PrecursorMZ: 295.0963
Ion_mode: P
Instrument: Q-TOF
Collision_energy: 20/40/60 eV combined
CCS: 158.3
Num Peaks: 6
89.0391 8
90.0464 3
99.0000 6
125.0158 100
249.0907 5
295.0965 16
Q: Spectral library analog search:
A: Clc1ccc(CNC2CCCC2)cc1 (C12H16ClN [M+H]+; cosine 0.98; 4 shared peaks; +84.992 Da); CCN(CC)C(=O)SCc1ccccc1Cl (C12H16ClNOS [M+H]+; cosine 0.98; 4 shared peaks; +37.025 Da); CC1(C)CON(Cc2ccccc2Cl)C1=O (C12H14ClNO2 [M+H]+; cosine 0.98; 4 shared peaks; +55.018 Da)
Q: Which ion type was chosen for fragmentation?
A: [M+H]+
Q: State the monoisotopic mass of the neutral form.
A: 294.0884
Q: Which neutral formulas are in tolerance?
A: C10H15F5O4 (-0.1 ppm), C8H18ClF3N4S (-0.9 ppm), C13H15ClN4O2 (+2.3 ppm); 47 CHNOPSFCl formulas within 10 ppm
Q: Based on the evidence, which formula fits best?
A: C13H15ClN4O2
Q: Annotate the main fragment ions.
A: 249.0907 C12H14ClN4+, 125.0158 C7H6Cl+, 89.0391 C7H5+
Q: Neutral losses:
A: CH2O2 (formic acid (or H2O + CO)) to 249.0907
Q: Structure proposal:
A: Cn1cc(CN(CC(=O)O)Cc2ccc(Cl)cc2)nn1
Q: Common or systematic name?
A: 2-{[(4-chlorophenyl)methyl][(1-methyl-1H-1,2,3-triazol-4-yl)methyl]amino}acetic acid
